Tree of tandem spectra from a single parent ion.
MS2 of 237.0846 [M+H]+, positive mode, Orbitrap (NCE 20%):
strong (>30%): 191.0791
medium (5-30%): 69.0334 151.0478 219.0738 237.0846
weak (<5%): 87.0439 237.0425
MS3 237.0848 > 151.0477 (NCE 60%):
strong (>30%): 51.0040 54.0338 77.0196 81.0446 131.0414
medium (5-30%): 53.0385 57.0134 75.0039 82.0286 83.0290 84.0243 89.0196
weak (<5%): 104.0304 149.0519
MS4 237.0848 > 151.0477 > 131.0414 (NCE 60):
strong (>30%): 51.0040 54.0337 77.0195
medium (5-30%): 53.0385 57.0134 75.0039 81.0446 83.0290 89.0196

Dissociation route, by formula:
C9H12F3N2O2+ -(C4H6O2)-> C5H6F3N2+ -(FH)-> C5H5F2N2+
{"formula": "C9H11F3N2O2", "smiles": "Cc1cn(C(C)(C)C(=O)O)nc1C(F)(F)F"}
